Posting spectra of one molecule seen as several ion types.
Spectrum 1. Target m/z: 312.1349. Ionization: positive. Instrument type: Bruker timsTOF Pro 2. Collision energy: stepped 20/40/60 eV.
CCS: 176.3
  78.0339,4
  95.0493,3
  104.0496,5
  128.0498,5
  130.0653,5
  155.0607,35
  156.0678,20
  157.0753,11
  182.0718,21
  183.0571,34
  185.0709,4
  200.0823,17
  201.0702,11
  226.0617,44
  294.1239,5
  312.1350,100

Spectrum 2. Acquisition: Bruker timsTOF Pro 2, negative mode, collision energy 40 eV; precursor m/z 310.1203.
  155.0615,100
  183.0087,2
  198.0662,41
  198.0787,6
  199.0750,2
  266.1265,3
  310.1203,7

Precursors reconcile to 311.1276 from 312.1349 as [M+H]+, 311.1276 from 310.1203 as [M-H]-.
{"formula": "C17H17N3O3", "fragments": "from the [M+H]+ precursor, 200.0823 C11H10N3O+; 183.0571 C11H7N2O+; 182.0718 C11H8N3+; 156.0678 C7H10NO3+; 155.0607 C10H7N2+", "smiles": "C(=O)(NC1CCCC1C(=O)O)c1ccc(-c2ccccn2)nc1", "name": "rac-(1R,2S)-2-{[2,2'-bipyridine]-5-amido}cyclopentane-1-carboxylic acid"}
